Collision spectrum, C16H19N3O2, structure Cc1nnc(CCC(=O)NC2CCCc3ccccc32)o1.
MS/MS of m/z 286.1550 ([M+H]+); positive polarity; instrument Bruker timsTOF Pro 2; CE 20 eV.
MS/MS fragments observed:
**high (over 30%)** 131.086	156.077
**mid (5 to 30%)** 139.051
**low (up to 5%)** 131.121
